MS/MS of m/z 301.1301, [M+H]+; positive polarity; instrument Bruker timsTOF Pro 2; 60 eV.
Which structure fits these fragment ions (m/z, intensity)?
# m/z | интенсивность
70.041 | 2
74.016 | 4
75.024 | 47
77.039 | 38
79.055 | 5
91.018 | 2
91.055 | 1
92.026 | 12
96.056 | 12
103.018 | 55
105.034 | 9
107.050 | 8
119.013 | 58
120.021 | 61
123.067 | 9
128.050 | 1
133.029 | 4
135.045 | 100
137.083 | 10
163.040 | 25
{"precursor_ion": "C15H17N4O3+", "fragments": "135.045 C8H7O2+; 120.021 C5H2N3O+; 119.013 C7H3O2+", "diagnostic_ions": "105.034 = benzoyl; 77.039 = phenyl", "formula": "C15H16N4O3", "groups": "ester; amide; methoxy; benzene ring", "smiles": "COC(=O)c1cccc(C(=O)N2CCn3cnnc3C2C)c1"}
